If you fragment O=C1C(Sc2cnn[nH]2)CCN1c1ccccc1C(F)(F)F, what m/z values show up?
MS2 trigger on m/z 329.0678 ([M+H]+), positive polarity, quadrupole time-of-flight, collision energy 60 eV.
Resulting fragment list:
    72.999/4
    127.036/36 C7H5F2+
    130.065/9 C9H8N+
    133.045/13
    135.048/4
    140.050/7 C10H6N+
    145.026/29 C7H4F3+
    154.047/18 C8H6F2N+
    160.056/18
    166.047/8
    167.042/9
    168.026/8 C8H4F2NO+
    172.037/9 C8H5F3N+
    172.056/3
    180.062/30 C10H8F2N+
    187.067/39
    188.051/36 C11H7FNO+
    207.074/6
    208.057/100 C11H8F2NO+
    227.080/7
CCS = 166.2
